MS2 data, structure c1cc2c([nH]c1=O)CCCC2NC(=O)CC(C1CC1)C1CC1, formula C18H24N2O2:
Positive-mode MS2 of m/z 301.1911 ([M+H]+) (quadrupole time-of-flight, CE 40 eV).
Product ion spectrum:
strong (>30%): 148.0764
medium (5-30%): 103.0552 130.0658 131.0500
weak (<5%): 120.0815
